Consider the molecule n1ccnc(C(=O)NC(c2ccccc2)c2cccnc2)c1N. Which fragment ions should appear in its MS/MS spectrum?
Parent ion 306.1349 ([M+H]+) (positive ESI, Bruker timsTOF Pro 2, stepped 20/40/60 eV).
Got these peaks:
115.0549:2 141.0706:5 166.0655:3 167.0733:46 168.0817:100 306.1352:4
Collision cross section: 240.6
